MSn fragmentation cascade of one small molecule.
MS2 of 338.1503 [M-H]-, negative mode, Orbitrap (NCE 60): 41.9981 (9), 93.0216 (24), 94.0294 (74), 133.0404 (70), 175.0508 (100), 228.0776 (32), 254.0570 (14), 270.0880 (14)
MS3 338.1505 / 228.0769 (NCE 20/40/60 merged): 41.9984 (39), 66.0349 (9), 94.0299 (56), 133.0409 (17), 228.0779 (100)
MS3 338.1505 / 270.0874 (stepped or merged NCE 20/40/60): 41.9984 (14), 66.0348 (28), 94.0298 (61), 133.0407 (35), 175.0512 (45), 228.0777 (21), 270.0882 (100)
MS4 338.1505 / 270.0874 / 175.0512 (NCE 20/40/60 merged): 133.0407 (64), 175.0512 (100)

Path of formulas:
C19H20N3O3-, minus C7H10O gives C12H10N3O2-
C19H20N3O3-, minus C5H8 gives C14H12N3O3-, minus C5H5NO gives C9H7N2O2-
1. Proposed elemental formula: C19H21N3O3
2. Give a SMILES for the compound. C(C)(=O)Nc1cccc(NC(=O)c2ccnc(OC3CCCC3)c2)c1
